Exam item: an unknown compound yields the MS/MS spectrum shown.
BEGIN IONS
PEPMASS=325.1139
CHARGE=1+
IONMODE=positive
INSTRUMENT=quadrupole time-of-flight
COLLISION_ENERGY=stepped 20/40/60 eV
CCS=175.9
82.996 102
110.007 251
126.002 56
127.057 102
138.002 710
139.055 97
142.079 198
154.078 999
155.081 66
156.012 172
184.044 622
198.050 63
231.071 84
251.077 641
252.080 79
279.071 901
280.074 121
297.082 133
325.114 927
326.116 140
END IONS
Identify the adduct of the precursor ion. [M+H]+
neutral_monoisotopic_mass: 324.1056
Assign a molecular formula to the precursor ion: C14H18FN4O2S+
Peak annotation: 297.082 C12H14FN4O2S+, 279.071 C12H12FN4OS+, 251.077 C11H12FN4S+, 184.044 C8H10NO2S+, 156.012 C6H6NO2S+, 154.078 C7H9FN3+, 142.079 C6H9FN3+
Which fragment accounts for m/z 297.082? C12H14FN4O2S+
Which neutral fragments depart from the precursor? C2H4 (ethylene) to 297.082, C2H6O (ethanol) to 279.071, C3H6O2 (C3H6O2 (methyl acetate or propionic acid)) to 251.077
Predicted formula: C14H17FN4O2S
Degrees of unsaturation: 8
Substructure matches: ester, aniline nitrogen, thiazole, pyrimidine, aryl fluoride
Annotated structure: CCOC(=O)c1nc(CNc2ncnc(CC)c2F)sc1C
